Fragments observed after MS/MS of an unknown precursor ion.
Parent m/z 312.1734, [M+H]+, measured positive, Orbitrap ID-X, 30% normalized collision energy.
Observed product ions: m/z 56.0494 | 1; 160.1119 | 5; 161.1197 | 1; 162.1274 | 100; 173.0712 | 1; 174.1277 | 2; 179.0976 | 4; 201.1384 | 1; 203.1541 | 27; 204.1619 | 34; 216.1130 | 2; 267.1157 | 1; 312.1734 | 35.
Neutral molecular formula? C15H25N3O2S
SMILES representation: C1CN(c2c(C)cc(C)cc2C)CCN1S(=O)(=O)N(C)C
